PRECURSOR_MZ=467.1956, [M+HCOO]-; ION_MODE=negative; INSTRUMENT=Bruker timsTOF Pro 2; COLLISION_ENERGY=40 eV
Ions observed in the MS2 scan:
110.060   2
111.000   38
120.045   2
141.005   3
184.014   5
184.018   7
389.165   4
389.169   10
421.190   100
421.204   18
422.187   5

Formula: C22H31ClN2O4
Fragments: 421.190 C22H30ClN2O4-; 389.165 C21H26ClN2O3-; 184.018 C8H7ClNO2-; 111.000 C6H4Cl-
Smiles: COc1ccc(Cl)cc1C(=O)N1CCC(C(=O)NC2C(C)C(OC)C2(C)C)CC1
